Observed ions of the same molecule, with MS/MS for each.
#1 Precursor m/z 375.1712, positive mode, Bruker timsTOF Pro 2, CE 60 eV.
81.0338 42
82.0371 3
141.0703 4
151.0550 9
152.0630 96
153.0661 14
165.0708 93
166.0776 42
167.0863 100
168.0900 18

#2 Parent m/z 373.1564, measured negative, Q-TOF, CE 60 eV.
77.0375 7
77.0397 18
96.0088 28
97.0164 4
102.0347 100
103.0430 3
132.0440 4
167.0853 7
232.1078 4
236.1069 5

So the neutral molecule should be 374.1639 from 375.1712 as [M+H]+; 374.1637 from 373.1564 as [M-H]-.
{"formula": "C23H22N2O3", "fragments": "from the [M-H]- precursor, 236.1069 C16H14NO-; 167.0853 C13H11-; 102.0347 C7H4N-; 96.0088 C4H2NO2-; 77.0397 C6H5-", "smiles": "c1ccccc1C(NC(=O)C1CC(=O)N(Cc2ccco2)C1)c1ccccc1"}
